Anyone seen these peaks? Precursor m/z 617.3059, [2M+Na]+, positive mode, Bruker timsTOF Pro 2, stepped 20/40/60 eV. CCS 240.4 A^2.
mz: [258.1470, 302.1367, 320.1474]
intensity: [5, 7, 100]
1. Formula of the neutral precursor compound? C15H23NO5
2. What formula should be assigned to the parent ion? C30H46N2NaO10+
3. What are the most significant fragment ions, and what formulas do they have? 320.1474 C15H23NNaO5+; 302.1367 C15H21NNaO4+; 258.1470 C14H21NNaO2+
4. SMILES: O=C(OC1CCC1)N1CCCC(O)(C2(C(=O)O)CCC2)C1
5. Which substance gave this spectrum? 1-[1-(cyclobutoxycarbonyl)-3-hydroxypiperidin-3-yl]cyclobutane-1-carboxylic acid
